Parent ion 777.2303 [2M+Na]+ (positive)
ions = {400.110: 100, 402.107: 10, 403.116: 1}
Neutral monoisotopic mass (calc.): 377.1198. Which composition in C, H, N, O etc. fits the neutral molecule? C21H19N3O2S. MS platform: Bruker timsTOF Pro 2. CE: 20 eV. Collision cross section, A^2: 276.3.
